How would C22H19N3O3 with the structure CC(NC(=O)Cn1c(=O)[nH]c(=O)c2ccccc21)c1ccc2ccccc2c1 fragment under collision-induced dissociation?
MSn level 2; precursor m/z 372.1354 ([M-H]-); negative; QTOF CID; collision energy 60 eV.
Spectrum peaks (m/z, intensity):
minor, 0-5%: 127.056 [C10H7-],132.051,104.050,77.040
moderate, 5-30%: 147.056 [C8H7N2O-],199.041,116.052,199.035,131.038
major, 30-100%: 161.035 [C8H5N2O2-],145.041 [C8H5N2O-]
CCS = 197.4
